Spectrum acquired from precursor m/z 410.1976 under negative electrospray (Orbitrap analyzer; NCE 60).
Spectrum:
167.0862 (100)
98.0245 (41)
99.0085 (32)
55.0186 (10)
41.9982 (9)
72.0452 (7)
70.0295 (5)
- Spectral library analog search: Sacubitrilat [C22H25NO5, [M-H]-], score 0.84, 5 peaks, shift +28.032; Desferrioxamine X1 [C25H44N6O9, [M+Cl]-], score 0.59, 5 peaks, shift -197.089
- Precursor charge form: [M-H]-
- What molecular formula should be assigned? C24H29NO5
- Seeing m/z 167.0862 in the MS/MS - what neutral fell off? C11H17NO5
- Which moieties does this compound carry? carboxylic acid; ester; amide; benzene ring
- Suggested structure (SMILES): C(C)(CC(Cc1ccc(-c2ccccc2)cc1)NC(=O)CCC(=O)O)C(=O)OCC
- Annotated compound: Sacubitril
